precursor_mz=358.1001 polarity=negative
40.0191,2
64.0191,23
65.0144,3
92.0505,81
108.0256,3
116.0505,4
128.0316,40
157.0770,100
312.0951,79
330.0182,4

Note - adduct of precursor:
[M+HCOO]-
What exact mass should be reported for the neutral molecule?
313.1027
Formulas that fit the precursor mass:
C20H12FN3 (+1.2 ppm), C7H11F4N9O (-1.2 ppm), C12H13F6N3 (+1.7 ppm), C17H13F2N3O (-2.5 ppm), C12H19N5OS2 (-3.8 ppm); 23 CHNOPSFCl formulas within 5 ppm
Empirical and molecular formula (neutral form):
C17H13F2N3O
Note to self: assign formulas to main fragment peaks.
312.0951 C17H12F2N3O-; 157.0770 C10H9N2-; 92.0505 C6H6N-
Which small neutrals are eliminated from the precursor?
CH2O2 (formic acid from the adduct) to 312.0951
Functional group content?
amide, benzene ring, pyrazole, aryl fluoride
Tentative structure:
Cc1c(C(=O)Nc2cc(F)cc(F)c2)cnn1-c1ccccc1
Instrument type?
Orbitrap ID-X, MSn scans merged into one pseudo-MS2
Which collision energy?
NCE 20/30/40/60 merged
